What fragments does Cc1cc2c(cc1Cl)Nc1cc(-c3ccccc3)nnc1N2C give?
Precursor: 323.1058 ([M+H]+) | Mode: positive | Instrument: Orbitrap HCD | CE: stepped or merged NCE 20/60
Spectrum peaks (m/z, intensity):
productMz = [79.054, 106.065, 115.054, 145.076, 149.015, 183.092, 243.092, 244.099, 245.107, 257.107, 258.115, 259.123, 260.130, 287.129, 323.106]
rel_int = [7, 6, 5, 3, 4, 7, 7, 12, 12, 6, 5, 31, 6, 3, 100]
ann = ["C6H7+", "C7H8N+", "", "", "", "", "C17H11N2+", "C17H12N2+", "", "C18H13N2+", "C18H14N2+", "", "", "C18H15N4+", "C18H16ClN4+"]
